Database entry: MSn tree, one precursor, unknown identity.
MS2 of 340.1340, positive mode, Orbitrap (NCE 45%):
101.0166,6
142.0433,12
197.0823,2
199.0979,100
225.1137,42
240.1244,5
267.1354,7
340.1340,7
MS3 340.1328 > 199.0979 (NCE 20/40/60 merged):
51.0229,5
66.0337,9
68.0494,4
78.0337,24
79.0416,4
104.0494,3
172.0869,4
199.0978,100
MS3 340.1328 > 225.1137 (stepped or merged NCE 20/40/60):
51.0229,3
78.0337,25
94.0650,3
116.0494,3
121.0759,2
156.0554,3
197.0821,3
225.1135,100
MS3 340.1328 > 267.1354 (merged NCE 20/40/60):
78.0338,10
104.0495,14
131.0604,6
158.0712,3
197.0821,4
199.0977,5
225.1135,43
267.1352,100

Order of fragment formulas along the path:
C16H18N7S+ -(C5H7N3S)-> C11H11N4+
C16H18N7S+ -(C3H5N3S)-> C13H13N4+
{"adduct": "[M+H]+", "formula": "C16H17N7S", "smiles": "Cc1nsc(N2CCN(c3ccc(-c4cccnc4)nn3)CC2)n1"}
